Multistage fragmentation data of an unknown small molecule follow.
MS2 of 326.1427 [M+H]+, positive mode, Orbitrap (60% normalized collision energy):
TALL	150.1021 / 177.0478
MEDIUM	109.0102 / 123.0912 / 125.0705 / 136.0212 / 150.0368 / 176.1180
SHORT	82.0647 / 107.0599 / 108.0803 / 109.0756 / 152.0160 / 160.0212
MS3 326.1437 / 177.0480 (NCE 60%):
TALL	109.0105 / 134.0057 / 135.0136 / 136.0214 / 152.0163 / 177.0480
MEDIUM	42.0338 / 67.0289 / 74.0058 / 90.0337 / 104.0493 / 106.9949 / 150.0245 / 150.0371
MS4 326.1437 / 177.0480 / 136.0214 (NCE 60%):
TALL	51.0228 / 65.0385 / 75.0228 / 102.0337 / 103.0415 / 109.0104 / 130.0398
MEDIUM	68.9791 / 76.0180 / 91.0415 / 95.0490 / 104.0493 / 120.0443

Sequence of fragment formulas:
C17H20N5S+, minus C8H11N3 gives C9H9N2S+, minus C2H3N gives C7H6NS+
FORMULA	C17H19N5S
SMILES	Cc1cc(C)nc(N2CCN(c3nsc4ccccc34)CC2)n1
